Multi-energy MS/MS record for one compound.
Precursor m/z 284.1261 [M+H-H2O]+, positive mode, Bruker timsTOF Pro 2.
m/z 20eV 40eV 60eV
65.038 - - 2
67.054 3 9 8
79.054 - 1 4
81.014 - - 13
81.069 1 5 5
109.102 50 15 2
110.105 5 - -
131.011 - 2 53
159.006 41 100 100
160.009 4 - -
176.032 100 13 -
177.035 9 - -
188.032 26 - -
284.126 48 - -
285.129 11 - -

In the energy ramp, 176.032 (C7H5F3NO+) starts as the base peak and 159.006 (C7H2F3O+) ends as it.
Fragments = 188.032 C8H5F3NO+, 176.032 C7H5F3NO+, 159.006 C7H2F3O+, 131.011 C6H2F3+, 109.102 C8H13+
Formula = C15H18F3NO2
Name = 2,4,6-trifluoro-N-[(2-hydroxy-1-methylcyclohexyl)methyl]benzamide
Smiles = CC1(CNC(=O)c2c(F)cc(F)cc2F)CCCCC1O
